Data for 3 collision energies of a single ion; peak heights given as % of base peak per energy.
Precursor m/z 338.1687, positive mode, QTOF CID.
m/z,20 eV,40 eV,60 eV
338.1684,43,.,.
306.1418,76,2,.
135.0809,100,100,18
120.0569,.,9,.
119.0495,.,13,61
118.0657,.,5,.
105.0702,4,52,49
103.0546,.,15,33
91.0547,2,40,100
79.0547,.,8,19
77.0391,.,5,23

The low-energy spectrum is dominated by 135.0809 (C9H11O+), the high-energy spectrum by 91.0547 (C7H7+).
1. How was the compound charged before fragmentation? [M+H]+
2. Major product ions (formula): 306.1418 C16H18F2N3O+; 135.0809 C9H11O+; 119.0495 C8H7O+; 105.0702 C8H9+; 103.0546 C8H7+; 91.0547 C7H7+; 79.0547 C6H7+; 77.0391 C6H5+
3. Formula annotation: C17H21F2N3O2
4. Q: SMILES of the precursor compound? COCc1ccc(CNc2nnc(C3CCC(F)(F)CC3)o2)cc1
